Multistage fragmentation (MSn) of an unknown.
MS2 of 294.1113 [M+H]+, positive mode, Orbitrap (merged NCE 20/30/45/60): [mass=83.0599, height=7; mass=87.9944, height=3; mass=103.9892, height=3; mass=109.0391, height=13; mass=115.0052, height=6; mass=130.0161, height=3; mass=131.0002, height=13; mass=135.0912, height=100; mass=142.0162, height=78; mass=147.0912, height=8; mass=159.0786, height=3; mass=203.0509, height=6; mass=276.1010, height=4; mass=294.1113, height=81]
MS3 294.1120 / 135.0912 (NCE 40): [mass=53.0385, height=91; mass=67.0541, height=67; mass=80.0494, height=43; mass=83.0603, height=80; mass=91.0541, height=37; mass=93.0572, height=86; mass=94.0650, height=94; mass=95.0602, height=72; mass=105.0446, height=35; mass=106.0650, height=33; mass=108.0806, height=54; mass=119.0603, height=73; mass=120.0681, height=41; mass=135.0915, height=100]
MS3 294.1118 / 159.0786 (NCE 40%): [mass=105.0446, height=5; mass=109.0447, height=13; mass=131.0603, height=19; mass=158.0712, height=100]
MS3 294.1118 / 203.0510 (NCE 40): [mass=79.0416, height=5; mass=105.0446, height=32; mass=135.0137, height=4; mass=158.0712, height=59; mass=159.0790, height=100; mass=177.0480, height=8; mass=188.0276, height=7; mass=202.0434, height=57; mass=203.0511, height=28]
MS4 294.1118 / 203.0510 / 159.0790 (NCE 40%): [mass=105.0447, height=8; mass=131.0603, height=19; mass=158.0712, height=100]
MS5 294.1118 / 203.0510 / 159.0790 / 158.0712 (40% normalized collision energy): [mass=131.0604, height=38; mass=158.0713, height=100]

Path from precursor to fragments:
C13H17ClN5O+, minus C5H6ClN3O gives C8H11N2+
C13H17ClN5O+, minus C4H8ClN2O gives C9H9N3+
Question: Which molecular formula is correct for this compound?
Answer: C13H16ClN5O
Question: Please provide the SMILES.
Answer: Cn1nccc1C1(O)CCN(c2ncncc2Cl)CC1
